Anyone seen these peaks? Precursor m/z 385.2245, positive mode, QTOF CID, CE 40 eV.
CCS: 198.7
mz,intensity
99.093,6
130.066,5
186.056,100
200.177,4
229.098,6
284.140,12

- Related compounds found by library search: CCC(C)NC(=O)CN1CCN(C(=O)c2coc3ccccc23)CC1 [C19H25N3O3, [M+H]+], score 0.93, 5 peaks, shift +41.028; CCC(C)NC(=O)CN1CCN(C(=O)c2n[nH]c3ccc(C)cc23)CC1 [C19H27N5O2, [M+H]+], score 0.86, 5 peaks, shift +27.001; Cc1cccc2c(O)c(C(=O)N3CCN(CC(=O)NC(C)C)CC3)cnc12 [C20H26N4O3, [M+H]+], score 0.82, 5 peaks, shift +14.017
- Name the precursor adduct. [M+H]+
- Identify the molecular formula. C21H28N4O3
- Identify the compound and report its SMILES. CCC(C)NC(=O)CN1CCN(C(=O)c2c(O)nc3ccccc3c2C)CC1
